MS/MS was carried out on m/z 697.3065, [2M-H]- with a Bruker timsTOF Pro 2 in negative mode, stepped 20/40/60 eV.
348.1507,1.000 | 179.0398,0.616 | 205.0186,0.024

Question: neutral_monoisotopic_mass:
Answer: 349.1572
Question: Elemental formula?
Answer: C16H23N5O2S
Question: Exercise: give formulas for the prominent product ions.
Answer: 179.0398 C7H7N4S-
Question: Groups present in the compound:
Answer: alcohol; urea; thiophene
Question: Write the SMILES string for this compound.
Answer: O=C(NCc1nc(-c2cccs2)n[nH]1)NC(CO)C1CCCCC1
